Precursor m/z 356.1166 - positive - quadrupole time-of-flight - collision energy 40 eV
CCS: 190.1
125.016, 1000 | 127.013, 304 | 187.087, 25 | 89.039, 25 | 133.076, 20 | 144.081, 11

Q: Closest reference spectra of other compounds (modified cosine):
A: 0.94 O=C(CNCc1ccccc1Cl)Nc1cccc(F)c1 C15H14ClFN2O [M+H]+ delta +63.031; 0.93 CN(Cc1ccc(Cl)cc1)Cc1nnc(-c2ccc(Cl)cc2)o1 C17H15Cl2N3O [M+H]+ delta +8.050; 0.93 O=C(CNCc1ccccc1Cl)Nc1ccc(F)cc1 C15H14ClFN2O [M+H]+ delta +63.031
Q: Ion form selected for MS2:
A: [M+H]+
Q: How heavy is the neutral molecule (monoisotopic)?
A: 355.1088
Q: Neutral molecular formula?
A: C19H18ClN3O2
Q: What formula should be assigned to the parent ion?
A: C19H19ClN3O2+
Q: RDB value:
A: 12
Q: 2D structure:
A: Cc1ccc(-c2noc(CCC(=O)NCc3cccc(Cl)c3)n2)cc1
